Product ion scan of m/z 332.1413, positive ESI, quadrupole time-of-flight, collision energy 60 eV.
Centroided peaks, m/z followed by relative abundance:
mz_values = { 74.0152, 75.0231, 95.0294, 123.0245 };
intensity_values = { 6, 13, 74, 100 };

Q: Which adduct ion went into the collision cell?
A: [M+H]+
Q: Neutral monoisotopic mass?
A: 331.1332
Q: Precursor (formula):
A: C17H19FN3O3+
Q: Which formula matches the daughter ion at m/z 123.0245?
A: C7H4FO+
Q: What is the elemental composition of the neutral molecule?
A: C17H18FN3O3
Q: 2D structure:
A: Cc1cc(NC(=O)C2CCN(C(=O)c3ccccc3F)CC2)no1
